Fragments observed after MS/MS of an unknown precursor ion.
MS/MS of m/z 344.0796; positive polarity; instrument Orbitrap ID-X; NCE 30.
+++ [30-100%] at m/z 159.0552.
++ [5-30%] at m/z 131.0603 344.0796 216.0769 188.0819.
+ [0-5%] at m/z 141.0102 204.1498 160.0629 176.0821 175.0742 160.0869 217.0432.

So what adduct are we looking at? [M+H]+. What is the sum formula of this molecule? C17H14ClN3O3. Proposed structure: O=C(COc1ccc(Cl)cc1)NCc1nccnc1-c1ccoc1.
